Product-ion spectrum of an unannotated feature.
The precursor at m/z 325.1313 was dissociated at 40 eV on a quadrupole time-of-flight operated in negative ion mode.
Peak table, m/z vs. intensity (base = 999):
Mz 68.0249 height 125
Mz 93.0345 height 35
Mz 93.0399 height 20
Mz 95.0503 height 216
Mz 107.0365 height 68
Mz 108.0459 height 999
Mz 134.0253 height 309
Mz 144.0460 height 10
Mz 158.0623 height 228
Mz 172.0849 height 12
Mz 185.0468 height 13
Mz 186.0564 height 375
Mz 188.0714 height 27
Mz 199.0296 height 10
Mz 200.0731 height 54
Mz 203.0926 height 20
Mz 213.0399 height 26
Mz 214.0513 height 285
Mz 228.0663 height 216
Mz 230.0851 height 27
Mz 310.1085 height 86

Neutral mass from [M-H]-: 325.1313 + 1.0073 = 326.1386 Da.
45 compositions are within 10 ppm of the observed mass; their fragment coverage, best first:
C17H18N4O3 +2.1 ppm, 100%
C10H18N10OS 0.0 ppm, 99%
C11H19N8O2P +5.3 ppm, 99%
C10H15FN10O2 +6.8 ppm, 99%
Equal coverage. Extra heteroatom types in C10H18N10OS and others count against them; C17H18N4O3 stands (+2.1 ppm, RDBE 11).
Identify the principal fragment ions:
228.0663 C13H10NO3-, loss of C4H7N3
214.0513 C12H8NO3-, loss of C5H9N3
186.0564 C11H8NO2-, loss of C6H9N3O
134.0253 C7H4NO2-, loss of C10H13N3O
108.0459 C6H6NO-, loss of C11H11N3O2
95.0503 C6H7O-, loss of C11H10N4O2
68.0249 C2H2N3-, loss of C15H15NO3
ID: c1ncnn1CCOc1cccc(NC(=O)c2cc(C)oc2C)c1  FORMULA: C17H18N4O3
